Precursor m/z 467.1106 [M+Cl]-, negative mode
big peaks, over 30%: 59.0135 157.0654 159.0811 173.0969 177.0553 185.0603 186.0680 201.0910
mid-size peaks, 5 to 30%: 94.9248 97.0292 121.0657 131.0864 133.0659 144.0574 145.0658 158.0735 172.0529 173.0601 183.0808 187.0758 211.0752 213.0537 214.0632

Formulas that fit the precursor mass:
C15H25Cl2F3N6O (-1.6 ppm), C17H18F2N10S (+1.7 ppm), C22H24O9 (-1.9 ppm), C14H26ClFN4O8 (-2.6 ppm), C11H26ClF4N6O3P (-3.9 ppm); 115 CHNOPSFCl formulas within 5 ppm
State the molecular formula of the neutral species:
C22H24O9
Assign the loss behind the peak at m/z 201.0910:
C9H11ClO7
Indicative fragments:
59.0135 = acetate or sugar cross-ring ion
Compound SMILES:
O1C2C(=O)C3=C(C)C(O)C(OC(=O)C(=CC)COC(C)=O)C4C(=C)C(=O)OC4C3C12C
Instrument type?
Orbitrap ID-X
Which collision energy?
NCE 60%
